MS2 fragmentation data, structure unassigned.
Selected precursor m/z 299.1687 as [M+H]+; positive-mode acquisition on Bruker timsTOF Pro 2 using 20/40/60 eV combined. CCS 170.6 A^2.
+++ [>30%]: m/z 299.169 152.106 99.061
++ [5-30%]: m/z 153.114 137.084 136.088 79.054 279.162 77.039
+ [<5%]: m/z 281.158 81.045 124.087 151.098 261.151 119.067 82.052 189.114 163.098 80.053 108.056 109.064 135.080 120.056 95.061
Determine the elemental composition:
C14H20F2N4O
Give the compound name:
N-{[2-(dimethylamino)pyrimidin-4-yl]methyl}-3,3-difluorocyclohexane-1-carboxamide
Identify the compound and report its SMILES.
c1(CNC(=O)C2CCCC(F)(F)C2)ccnc(N(C)C)n1
